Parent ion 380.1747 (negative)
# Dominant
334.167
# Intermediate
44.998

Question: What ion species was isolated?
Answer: [M+HCOO]-
Question: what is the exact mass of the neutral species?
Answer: 335.1764
Question: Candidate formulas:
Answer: C18H26ClN3O (+0.2 ppm), C15H29NO5S (-0.4 ppm), C11H25F4N5S (-0.5 ppm), C13H23F2N5O3 (-1.2 ppm), C16H25N5OS (-4.4 ppm); 15 CHNOPSFCl formulas within 5 ppm
Question: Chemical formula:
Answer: C18H26ClN3O
Question: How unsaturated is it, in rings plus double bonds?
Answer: 7
Question: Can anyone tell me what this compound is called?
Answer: Hydroxychloroquine
Question: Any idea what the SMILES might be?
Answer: CCN(CCO)CCCC(C)Nc1ccnc2cc(Cl)ccc12
Question: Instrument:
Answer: Orbitrap ID-X
Question: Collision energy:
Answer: NCE 15
